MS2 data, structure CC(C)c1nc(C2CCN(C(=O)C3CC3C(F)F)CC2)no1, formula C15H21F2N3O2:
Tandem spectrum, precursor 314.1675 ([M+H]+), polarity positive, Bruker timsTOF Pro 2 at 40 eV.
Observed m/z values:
71.0292 9 C4H4F+
82.0645 10 C5H8N+
91.0352 33 C4H5F2+
92.0505 7
98.0719 5
99.0249 2
109.0767 35
119.0304 36 C5H5F2O+
126.1028 100 C6H12N3+
127.0861 6 C6H11N2O+
196.1450 26
244.1312 2
CCS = 173.3
